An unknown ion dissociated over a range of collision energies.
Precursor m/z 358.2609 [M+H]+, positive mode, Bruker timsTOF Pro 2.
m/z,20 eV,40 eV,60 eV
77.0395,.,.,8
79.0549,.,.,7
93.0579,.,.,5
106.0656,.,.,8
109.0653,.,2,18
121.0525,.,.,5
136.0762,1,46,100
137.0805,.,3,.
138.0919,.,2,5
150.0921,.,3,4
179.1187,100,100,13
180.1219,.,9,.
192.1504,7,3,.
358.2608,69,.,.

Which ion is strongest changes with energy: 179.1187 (C10H15N2O+) at the low end, 136.0762 (C8H10NO+) at the high end.
formula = C20H31N5O
smiles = COc1cc(C)nc(CN(C)CC2CCCN(C)C2c2ccnn2C)c1
